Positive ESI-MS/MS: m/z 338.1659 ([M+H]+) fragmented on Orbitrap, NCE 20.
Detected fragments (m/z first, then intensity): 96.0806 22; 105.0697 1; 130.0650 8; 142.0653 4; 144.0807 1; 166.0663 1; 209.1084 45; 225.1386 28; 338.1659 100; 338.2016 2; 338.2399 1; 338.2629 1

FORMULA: C20H20FN3O
GROUPS: tertiary amine; benzene ring; pyridine; pyrrolidine; aryl fluoride
SMILES: c12ccccc1c(CN1CCC(COc3ccc(F)cn3)C1)ccn2
NAME: 4-[(3-{[(5-fluoropyridin-2-yl)oxy]methyl}pyrrolidin-1-yl)methyl]quinoline
